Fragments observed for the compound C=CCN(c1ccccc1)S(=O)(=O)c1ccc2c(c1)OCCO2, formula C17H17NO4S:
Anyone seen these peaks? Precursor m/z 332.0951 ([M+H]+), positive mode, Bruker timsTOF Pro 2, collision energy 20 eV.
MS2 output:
118.066	2
132.081	19 C9H10N+
133.089	100 C9H11N+
135.044	2 C8H7O2+
199.006	6 C8H7O4S+
Ion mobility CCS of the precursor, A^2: 166.7
